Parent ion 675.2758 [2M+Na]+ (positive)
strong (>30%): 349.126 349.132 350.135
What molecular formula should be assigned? C19H19FN2O2. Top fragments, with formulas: 349.132 C19H19FN2NaO2+. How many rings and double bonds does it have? 11. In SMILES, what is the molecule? O=C(Nc1ccccc1)C1CCCN(C(=O)c2ccccc2F)C1. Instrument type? Bruker timsTOF Pro 2. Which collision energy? 40 eV. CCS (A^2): 249.8.
